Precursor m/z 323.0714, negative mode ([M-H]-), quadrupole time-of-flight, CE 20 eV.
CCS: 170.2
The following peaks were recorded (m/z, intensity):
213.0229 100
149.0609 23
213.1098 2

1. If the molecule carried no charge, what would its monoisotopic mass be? 324.0780
2. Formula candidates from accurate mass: C14H16N2O5S (+2.1 ppm), C12H18FO7P (+3.9 ppm), C15H17O6P (+7.4 ppm), C18H8N6O (+8.4 ppm); 87 CHNOPSFCl formulas within 10 ppm
3. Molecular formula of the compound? C14H16N2O5S
4. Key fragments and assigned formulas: 213.0229 C9H9O4S-; 149.0609 C9H9O2-
5. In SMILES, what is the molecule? COC(=O)c1cccc(S(=O)(=O)Nc2c(C)noc2C)c1C
